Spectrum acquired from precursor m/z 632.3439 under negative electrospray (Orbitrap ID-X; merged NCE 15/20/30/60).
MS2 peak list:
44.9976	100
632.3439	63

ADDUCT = [M+HCOO]-
FORMULA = C33H49NO8
FRAGMENTS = 44.9976 CHO2-
CLASS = Steroids and steroid derivatives
GROUPS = ketone, alcohol, secondary amine, glycoside, piperidine
SMILES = CC1=C2C(=O)C3C(CC=C4CC(OC5OC(CO)C(O)C(O)C5O)CCC43C)C2CCC12OC1CC(C)CNC1C2C
NAME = Pseudojervine
MAIN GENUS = Veratrum
